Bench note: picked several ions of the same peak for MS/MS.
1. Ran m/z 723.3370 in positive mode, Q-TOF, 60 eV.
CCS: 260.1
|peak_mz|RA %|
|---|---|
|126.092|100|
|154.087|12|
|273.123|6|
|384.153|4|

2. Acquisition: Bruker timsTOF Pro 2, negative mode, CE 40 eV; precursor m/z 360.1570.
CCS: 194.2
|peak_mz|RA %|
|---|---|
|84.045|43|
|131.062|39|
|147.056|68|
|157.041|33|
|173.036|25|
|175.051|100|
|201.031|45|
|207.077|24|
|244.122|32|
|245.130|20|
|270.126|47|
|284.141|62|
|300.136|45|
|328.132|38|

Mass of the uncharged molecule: 361.1649 from 723.3370 as [2M+H]+, 361.1643 from 360.1570 as [M-H]-.
Molecular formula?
C18H23N3O5
Note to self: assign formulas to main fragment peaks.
from the [2M+H]+ precursor, 273.123 C15H17N2O3+, 154.087 C8H12NO2+, 126.092 C7H12NO+
Proposed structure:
c1ccc(C(=O)NCC(=O)OC)cc1NC(=O)C(CC)N1CCCC1=O
Proper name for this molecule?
methyl 2-({3-[2-(2-oxopyrrolidin-1-yl)butanamido]phenyl}formamido)acetate
